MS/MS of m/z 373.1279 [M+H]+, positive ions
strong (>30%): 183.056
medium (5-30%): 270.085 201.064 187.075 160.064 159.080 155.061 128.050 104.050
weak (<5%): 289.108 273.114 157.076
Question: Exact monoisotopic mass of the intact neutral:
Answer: 372.1198
Question: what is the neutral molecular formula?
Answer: C19H15F3N4O
Question: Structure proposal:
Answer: C(=O)(Nc1ccccc1NCC(F)(F)F)c1cnc(-c2ccccc2)nc1
Question: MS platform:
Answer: Bruker timsTOF Pro 2
Question: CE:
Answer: 40 eV
Question: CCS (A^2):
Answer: 188.4
